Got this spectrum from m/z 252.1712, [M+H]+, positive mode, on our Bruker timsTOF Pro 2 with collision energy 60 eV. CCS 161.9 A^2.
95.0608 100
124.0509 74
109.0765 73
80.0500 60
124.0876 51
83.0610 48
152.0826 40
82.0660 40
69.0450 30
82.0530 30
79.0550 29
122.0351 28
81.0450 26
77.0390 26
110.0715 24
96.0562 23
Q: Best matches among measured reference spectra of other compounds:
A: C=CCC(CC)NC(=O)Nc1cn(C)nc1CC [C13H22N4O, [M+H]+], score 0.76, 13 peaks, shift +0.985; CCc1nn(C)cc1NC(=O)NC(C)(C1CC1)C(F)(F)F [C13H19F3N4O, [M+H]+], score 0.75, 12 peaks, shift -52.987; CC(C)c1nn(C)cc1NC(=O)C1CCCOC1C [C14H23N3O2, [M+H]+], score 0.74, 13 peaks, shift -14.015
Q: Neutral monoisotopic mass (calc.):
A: 251.1634
Q: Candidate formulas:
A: C13H21N3O2 (+2.2 ppm), C11H26NO3P (-4.4 ppm), C8H22ClN7 (+5.6 ppm); 5 CHNOPSFCl formulas within 10 ppm
Q: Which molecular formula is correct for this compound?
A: C13H21N3O2
Q: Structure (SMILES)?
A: CCc1nn(C)cc1NC(=O)C1CCCOC1C
